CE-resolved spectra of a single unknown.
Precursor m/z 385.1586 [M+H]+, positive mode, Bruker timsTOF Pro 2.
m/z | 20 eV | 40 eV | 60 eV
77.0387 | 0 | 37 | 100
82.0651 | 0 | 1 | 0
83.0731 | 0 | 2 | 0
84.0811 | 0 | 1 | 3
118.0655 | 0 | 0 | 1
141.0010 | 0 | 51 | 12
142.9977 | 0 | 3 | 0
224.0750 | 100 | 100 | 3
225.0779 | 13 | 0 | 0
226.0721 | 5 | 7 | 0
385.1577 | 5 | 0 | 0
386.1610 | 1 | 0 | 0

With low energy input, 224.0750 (C11H14NO2S+) is the prominent product ion; with high energy input, 77.0387 (C6H5+) is.
{"fragments": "224.0750 C11H14NO2S+; 141.0010 C6H5O2S+; 77.0387 C6H5+", "formula": "C21H24N2O3S", "smiles": "O=S(=O)(c1ccccc1)N1CCCCC1C(=O)N1c2ccccc2CC1C"}
